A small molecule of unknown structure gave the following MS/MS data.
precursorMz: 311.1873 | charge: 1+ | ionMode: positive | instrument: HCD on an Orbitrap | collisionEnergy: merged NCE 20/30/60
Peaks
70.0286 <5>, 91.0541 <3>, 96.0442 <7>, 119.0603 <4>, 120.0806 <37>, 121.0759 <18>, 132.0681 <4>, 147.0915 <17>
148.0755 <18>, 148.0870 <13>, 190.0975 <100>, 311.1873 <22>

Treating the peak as [M+H]+ leaves a neutral of 311.1873 - 1.0073 = 310.1800 Da.
Entry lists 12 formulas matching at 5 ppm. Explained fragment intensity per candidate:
C15H23FN4O2 -1.5 ppm, 100%
C18H22N4O +2.1 ppm, 100%
C8H20F2N10O +3.4 ppm, 67%
Candidate C18H22N4O preferred (+2.1 ppm, RDBE 10); candidates such as C15H23FN4O2 achieve the same coverage only with more heteroatom kinds.
Fragment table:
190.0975 C10H12N3O+, loss of C8H11N
148.0870 C8H10N3+, loss of C10H13NO
148.0755 C9H10NO+, loss of C9H13N3
147.0915 C9H11N2+, loss of C9H12N2O
121.0759 C7H9N2+, loss of C11H14N2O
120.0806 C8H10N+, loss of C10H13N3O
119.0603 C7H7N2+, loss of C11H16N2O
96.0442 C5H6NO+, loss of C13H17N3
70.0286 C3H4NO+, loss of C15H19N3
Substructure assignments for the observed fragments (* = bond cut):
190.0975 *C(=O)N1CCN(c2ccccn2)CC1
148.0755 *C(=O)N(C)c1ccc(C)cc1
147.0915 *CCN(CC*)c1ccccn1
120.0806 *N(C)c1ccc(C)cc1
Best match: Cc1ccc(N(C)C(=O)N2CCN(c3ccccn3)CC2)cc1 [C18H22N4O]
